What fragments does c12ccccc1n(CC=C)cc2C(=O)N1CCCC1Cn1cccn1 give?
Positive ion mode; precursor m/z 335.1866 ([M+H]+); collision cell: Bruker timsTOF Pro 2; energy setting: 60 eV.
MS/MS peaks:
-----
129.070 | 749
143.037 | 411
144.045 | 354 "C9H6NO+"
154.066 | 409 "C11H8N+"
156.045 | 418 "C10H6NO+"
156.082 | 926 "C11H10N+"
184.076 | 999 "C12H10NO+"
-----
CCS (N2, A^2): 183.9
